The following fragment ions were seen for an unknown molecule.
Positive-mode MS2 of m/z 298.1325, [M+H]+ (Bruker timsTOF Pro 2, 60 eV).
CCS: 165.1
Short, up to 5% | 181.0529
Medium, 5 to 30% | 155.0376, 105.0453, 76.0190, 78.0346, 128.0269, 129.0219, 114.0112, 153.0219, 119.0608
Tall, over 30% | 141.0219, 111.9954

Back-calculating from [M+H]+, 298.1325 - 1.0073 yields a neutral mass of 297.1252 Da.
formula_candidates=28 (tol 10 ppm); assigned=C14H20ClN3O2; error=+2.8 ppm; rdbe=6
What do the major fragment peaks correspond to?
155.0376 C7H8ClN2+, loss of C7H13NO2
141.0219 C6H6ClN2+, loss of C8H15NO2
111.9954 C5H3ClN+, loss of C9H18N2O2
105.0453 C6H5N2+, loss of C8H16ClNO2
76.0190 C5H2N+, loss of C9H19ClN2O2
Observed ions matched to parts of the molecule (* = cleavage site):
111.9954 *c1ncccc1Cl
76.0190 *c1cccnc1*
The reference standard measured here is ethyl 2-[4-(3-chloropyridin-2-yl)-1,4-diazepan-1-yl]acetate, C14H20ClN3O2, CCOC(=O)CN1CCCN(c2ncccc2Cl)CC1.
